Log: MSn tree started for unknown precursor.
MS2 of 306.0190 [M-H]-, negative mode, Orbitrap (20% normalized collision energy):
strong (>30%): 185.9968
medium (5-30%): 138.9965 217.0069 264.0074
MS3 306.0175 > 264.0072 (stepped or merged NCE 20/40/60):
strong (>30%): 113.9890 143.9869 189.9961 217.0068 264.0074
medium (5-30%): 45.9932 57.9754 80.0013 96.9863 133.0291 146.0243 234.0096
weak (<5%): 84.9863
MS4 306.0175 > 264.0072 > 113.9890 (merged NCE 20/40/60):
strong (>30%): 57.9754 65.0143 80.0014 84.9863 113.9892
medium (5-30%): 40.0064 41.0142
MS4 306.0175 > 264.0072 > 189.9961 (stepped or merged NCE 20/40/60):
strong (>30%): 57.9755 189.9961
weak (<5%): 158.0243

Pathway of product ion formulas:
C12H8N3O5S- -(C2H2O)-> C10H6N3O4S- -(C7H4NO3)-> C3H2N2OS-
formula: C12H9N3O5S
class: Benzenoids > Benzene and substituted derivatives > Benzoic acids and derivatives
smiles: CC(=O)Oc1ccccc1C(=O)Nc1ncc([N+](=O)[O-])s1
name: Nitazoxanide
